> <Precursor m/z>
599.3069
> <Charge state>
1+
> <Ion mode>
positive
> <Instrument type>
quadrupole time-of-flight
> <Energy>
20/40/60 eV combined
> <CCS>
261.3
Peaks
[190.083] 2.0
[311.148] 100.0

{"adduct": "[2M+Na]+", "neutral_mass": "288.1586", "formula": "C15H20N4O2", "precursor_ion": "C30H40N8NaO4+", "fragments": "311.148 C15H20N4NaO2+"}
